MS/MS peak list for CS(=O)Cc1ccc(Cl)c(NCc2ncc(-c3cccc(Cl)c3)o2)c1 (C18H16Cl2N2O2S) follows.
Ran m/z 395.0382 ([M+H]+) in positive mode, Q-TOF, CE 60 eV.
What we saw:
m/z & height \\
137.016 & 100 \\
131.062 & 90 \\
294.056 & 80 \\
130.064 & 76 \\
295.064 & 71 \\
129.058 & 51 \\
138.995 & 45 \\
155.061 & 41 \\
111.000 & 39 \\
267.068 & 36 \\
240.058 & 30 \\
157.077 & 30 \\
191.038 & 24 \\
277.053 & 21 \\
243.092 & 21 \\
156.069 & 21 \\
140.027 & 20 \\
231.092 & 19 \\
102.047 & 19 \\
266.060 & 19 \\
Ion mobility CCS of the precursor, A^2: 188.8
